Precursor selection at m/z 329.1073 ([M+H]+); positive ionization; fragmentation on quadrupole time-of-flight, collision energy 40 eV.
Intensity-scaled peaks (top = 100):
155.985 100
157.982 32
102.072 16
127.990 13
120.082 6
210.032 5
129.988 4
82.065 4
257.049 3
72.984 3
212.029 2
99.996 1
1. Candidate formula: C15H18ClFN2O3
2. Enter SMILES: O=C(c1cnc(OCC2CC2)c(Cl)c1)N1CC(F)CC1CO
